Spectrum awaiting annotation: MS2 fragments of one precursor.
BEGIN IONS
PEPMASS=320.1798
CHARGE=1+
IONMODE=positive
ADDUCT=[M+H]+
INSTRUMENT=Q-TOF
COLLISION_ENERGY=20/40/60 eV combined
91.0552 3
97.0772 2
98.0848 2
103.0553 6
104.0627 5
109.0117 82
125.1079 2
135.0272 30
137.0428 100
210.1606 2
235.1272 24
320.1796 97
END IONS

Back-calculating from [M+H]+, 320.1798 - 1.0073 yields a neutral mass of 319.1725 Da.
formula_candidates=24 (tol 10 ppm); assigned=C17H25N3OS; error=+2.2 ppm; rdbe=7
Working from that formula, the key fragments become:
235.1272 C13H19N2S+, loss of C4H7NO
137.0428 C8H9S+, loss of C9H17N3O
135.0272 C8H7S+, loss of C9H19N3O
109.0117 C6H5S+, loss of C11H21N3O
Result: N-cyclopropyl-2-{4-[2-(phenylsulfanyl)ethyl]piperazin-1-yl}acetamide | C17H25N3OS | C1CN(CCSc2ccccc2)CCN1CC(=O)NC1CC1
